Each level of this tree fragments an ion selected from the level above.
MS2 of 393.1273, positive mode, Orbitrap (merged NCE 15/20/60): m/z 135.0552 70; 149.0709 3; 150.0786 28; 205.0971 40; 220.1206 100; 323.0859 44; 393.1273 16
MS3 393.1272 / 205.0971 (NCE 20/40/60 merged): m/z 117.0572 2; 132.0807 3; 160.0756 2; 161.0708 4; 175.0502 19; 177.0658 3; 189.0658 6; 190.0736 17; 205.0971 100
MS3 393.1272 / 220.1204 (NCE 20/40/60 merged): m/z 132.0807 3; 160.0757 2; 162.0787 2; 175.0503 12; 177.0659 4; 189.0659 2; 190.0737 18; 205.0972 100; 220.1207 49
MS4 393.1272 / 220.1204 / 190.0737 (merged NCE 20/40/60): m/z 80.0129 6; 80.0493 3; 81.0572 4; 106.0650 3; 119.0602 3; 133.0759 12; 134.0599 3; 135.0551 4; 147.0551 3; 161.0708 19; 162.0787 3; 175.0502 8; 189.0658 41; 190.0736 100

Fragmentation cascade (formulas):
C19H22FN2O4S+, minus C8H9FO2S gives C11H13N2O2+
C19H22FN2O4S+, minus C7H6FO2S gives C12H16N2O2+, minus C2H6 gives C10H10N2O2+
Q: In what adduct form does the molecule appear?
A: [M+H]+
Q: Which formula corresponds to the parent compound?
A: C19H21FN2O4S
Q: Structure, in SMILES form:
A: Cc1cc(F)ccc1S(=O)(=O)Nc1ccc2c(c1)N(C)C(=O)C(C)(C)CO2
